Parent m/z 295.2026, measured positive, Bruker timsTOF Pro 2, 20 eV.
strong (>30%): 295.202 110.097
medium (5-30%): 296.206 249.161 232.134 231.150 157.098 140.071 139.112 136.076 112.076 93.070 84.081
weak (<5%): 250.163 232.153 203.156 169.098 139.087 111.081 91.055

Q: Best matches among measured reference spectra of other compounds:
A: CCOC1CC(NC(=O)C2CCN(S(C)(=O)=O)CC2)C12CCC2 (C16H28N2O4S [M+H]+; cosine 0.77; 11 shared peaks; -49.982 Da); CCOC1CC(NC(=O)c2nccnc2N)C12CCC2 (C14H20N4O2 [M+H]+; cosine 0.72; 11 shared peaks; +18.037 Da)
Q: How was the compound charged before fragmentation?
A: [M+H]+
Q: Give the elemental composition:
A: C16H26N2O3
Q: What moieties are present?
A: amide; lactam
Q: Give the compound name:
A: N-{3-ethoxyspiro[3.3]heptan-1-yl}-3-methyl-2-oxopiperidine-3-carboxamide
Q: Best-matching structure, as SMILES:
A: CCOC1CC(NC(=O)C2(C)CCCNC2=O)C12CCC2
